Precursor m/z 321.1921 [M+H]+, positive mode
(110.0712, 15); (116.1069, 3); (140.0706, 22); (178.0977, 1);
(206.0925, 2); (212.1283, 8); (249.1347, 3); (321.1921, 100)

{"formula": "C16H24N4O3", "fragments": "249.1347 C12H17N4O2+, 212.1283 C11H18NO3+, 140.0706 C7H10NO2+, 116.1069 C6H14NO+, 110.0712 C5H8N3+", "groups": "amide, lactam, morpholine, pyrazole", "smiles": "Cn1cc(N2CC(C(=O)N3CCOCC3(C)C)CCC2=O)cn1", "instrument": "Orbitrap ID-X", "collision_energy": "NCE 20"}
